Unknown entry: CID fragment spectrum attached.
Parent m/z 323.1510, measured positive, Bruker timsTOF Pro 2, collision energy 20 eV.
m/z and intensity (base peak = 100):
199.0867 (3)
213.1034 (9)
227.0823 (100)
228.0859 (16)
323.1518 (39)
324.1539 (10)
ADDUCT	[M+H]+
NEUTRAL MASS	322.1430
FORMULA	C18H18N4O2
RDBE	12
GROUPS	amide, benzene ring, pyridine, pyrazole
SMILES	Cc1cc(C)n(Cc2ccc(C(=O)Nc3ncccc3O)cc2)n1
